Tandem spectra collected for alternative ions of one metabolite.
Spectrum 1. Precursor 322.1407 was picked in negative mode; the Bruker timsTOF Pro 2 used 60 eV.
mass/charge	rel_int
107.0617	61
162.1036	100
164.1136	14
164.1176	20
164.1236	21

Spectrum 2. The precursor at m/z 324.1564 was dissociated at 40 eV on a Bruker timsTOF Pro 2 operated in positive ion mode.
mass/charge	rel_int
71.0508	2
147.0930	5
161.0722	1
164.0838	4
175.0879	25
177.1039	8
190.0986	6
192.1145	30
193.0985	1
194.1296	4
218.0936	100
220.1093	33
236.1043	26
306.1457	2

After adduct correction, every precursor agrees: 323.1480 from 322.1407 as [M-H]-, 323.1491 from 324.1564 as [M+H]+.
FORMULA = C15H21N3O5
FRAGMENTS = from the [M-H]- precursor, 164.1176 C9H14N3-; 162.1036 C9H12N3-; 107.0617 C6H7N2-
SMILES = Cc1nc(C2CCN(C(=O)OC3CCOC3)CC2)[nH]c1C(=O)O
NAME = 4-methyl-2-{1-[(oxolan-3-yloxy)carbonyl]piperidin-4-yl}-1H-imidazole-5-carboxylic acid
